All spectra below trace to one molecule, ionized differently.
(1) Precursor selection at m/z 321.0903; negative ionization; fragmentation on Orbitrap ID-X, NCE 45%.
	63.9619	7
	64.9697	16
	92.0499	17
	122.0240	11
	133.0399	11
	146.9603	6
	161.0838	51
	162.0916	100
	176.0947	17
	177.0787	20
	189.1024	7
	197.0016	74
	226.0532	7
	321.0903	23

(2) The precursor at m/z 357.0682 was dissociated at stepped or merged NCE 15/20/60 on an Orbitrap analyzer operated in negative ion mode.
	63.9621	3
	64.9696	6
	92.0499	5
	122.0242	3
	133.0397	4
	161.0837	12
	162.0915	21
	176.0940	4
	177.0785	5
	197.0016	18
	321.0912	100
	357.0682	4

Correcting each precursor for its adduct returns 322.0976 from 321.0903 as [M-H]-, 322.0988 from 357.0682 as [M+Cl]-.
Which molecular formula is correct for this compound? C15H18N2O4S. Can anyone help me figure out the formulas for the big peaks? from the [M+Cl]- precursor, 321.0912 C15H17N2O4S-; 92.0499 C6H6N-; 64.9696 HO2S-. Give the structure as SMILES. CCCC(=O)Nc1ccc(S(=O)(=O)NCc2ccco2)cc1. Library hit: N-(4-{[(2-furylmethyl)amino]sulfonyl}phenyl)butanamide.
